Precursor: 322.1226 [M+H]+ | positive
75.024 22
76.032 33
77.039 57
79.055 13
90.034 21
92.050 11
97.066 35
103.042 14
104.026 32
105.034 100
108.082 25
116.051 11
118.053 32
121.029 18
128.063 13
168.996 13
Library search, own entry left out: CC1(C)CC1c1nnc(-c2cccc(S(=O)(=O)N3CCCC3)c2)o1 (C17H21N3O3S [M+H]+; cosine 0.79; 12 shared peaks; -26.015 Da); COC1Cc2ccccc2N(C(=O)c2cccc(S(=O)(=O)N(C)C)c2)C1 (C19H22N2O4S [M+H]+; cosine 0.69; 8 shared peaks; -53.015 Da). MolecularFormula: C15H19N3O3S. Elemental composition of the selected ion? C15H20N3O3S+. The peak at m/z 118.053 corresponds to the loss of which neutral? C8H14NO3S. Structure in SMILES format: CN(C)S(=O)(=O)c1cccc(-c2nnc(C3CC3(C)C)o2)c1. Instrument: Bruker timsTOF Pro 2. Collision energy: 60 eV. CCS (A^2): 181.7.
